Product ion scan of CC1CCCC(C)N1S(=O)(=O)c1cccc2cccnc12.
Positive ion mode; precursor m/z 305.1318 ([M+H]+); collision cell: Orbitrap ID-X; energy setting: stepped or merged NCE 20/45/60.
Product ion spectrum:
strong (>30%): 128.0491 [C9H6N+] 305.1318 [C16H21N2O2S+]
medium (5-30%): 55.0539 [C4H7+] 98.0960 [C6H12N+] 112.1117 [C7H14N+] 146.0597 192.0111 [C9H6NO2S+] 209.0379 [C9H9N2O2S+] 210.0219
